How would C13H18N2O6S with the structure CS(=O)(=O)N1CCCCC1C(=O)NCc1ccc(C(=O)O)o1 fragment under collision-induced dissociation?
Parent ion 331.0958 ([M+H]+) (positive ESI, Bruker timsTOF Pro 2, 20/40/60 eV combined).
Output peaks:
abundant, >30%:
162.0596 [C6H12NO2S+],125.0244 [C6H5O3+],84.0815 [C5H10N+]
less abundant, 5-30%:
217.0980 [C12H13N2O2+],79.0184 [C5H3O+],313.0854 [C13H17N2O5S+],97.0288 [C5H5O2+],109.0292 [C6H5O2+]
low abundance, <5%:
234.1014,82.0657 [C5H8N+],160.0436 [C6H10NO2S+],190.0873 [C11H12NO2+]
Ion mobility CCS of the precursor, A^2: 171.2
